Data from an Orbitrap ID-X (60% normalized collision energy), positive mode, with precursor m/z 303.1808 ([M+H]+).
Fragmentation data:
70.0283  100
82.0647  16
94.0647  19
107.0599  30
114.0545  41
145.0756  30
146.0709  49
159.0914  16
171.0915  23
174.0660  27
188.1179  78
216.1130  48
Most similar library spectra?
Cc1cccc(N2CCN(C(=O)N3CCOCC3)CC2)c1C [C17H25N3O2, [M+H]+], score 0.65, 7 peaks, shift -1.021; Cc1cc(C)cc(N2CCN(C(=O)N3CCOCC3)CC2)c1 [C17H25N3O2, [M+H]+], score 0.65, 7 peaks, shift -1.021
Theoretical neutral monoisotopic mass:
302.1743
Which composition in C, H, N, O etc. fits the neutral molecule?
C16H22N4O2
What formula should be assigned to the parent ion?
C16H23N4O2+
Enter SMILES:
O=C(N1CCOCC1)N1CCC2CN(c3ccccn3)CC21
